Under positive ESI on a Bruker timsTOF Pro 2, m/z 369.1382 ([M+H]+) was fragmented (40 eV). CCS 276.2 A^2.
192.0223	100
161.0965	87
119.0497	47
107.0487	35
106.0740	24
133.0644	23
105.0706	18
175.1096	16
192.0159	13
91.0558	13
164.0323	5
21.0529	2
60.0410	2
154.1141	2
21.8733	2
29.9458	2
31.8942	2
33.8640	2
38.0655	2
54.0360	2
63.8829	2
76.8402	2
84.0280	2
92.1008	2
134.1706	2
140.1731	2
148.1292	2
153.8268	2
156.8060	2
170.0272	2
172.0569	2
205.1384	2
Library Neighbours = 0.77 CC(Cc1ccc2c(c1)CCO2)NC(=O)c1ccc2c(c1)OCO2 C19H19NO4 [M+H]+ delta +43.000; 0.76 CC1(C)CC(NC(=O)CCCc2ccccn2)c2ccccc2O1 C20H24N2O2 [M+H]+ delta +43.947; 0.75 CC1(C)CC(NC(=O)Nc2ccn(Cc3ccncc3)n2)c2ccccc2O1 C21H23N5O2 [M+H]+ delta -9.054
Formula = C19H20N4O2S
Precursor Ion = C19H21N4O2S+
Rdbe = 12
Groups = amide; benzene ring; pyrazole; thiazole
Smiles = c1sc(-c2cnn(C)c2)nc1C(=O)NC1CC(C)(C)Oc2ccccc21
Name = N-(2,2-dimethyl-3,4-dihydro-2H-1-benzopyran-4-yl)-2-(1-methyl-1H-pyrazol-4-yl)-1,3-thiazole-4-carboxamide
